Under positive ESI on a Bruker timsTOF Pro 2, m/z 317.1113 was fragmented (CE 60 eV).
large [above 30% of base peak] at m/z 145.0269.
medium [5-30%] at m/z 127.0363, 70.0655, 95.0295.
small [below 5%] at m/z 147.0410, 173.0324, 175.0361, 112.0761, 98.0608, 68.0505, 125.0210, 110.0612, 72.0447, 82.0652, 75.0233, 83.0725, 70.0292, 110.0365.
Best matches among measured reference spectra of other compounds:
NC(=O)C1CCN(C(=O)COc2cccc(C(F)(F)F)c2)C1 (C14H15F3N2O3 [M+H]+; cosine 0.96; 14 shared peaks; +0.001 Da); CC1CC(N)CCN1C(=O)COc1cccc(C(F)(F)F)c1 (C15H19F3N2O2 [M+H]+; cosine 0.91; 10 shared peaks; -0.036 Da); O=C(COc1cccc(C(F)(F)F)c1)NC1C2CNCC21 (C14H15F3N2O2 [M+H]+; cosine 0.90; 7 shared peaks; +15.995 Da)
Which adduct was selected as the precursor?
[M+H]+
Formula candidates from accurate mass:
C14H15F3N2O3 (+1.7 ppm), C16H22ClFOS (-7.5 ppm), C10H22Cl2N4O3 (-9.1 ppm), C9H13F5N6O (-9.7 ppm); 60 CHNOPSFCl formulas within 10 ppm
Assigned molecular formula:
C14H15F3N2O3
Key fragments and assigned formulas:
175.0361 C8H6F3O+; 147.0410 C7H6F3+; 145.0269 C7H4F3+; 70.0655 C4H8N+
Putative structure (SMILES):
NC(=O)C1CCN(C(=O)COc2ccc(C(F)(F)F)cc2)C1
